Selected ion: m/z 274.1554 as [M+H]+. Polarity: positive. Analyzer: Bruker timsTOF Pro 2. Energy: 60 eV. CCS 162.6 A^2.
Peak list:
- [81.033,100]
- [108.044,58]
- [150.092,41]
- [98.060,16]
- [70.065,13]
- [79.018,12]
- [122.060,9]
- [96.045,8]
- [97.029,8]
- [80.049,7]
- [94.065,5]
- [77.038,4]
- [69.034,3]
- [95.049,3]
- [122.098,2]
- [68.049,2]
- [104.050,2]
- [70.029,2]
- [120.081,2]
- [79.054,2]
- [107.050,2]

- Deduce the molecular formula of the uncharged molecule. C15H19N3O2
- Elucidated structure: o1c(Cn2nc(C)cc2C)ccc1C(=O)N1CCCC1
- What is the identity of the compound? 3,5-dimethyl-1-{[5-(pyrrolidine-1-carbonyl)furan-2-yl]methyl}-1H-pyrazole
